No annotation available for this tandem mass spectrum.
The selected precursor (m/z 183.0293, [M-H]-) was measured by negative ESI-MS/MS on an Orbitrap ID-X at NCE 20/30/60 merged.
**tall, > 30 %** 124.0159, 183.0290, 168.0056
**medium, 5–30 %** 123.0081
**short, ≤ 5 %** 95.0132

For [M-H]- the neutral molecule weighs 183.0293 + 1.0073 = 184.0366.
3 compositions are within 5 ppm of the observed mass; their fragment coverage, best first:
C8H8O5 -3.2 ppm, 100%
C6H10F2O2S -2.1 ppm, 98%
C9H9FOS +4.1 ppm, 0%
Record: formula C8H8O5; mass accuracy -3.2 ppm; RDBE 5; chosen by fragment support.
Fragment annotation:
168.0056 C7H4O5-, loss of a methyl radical (CH3)
124.0159 C6H4O3-, loss of C2H3O2
123.0081 C6H3O3-, loss of C2H4O2
95.0132 C5H3O2-, loss of C3H4O3
Parts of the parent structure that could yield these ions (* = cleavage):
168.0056 *Oc1ccc(C(=O)O)c(O)c1O
124.0159 *Oc1ccc(*)c(O)c1O
123.0081 *Oc1ccc(*)c(O)c1O
So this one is 2,3-Dihydroxy-4-methoxybenzoic acid, C8H8O5, with SMILES COc1ccc(C(=O)O)c(O)c1O.
Predicted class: Benzene and substituted derivatives
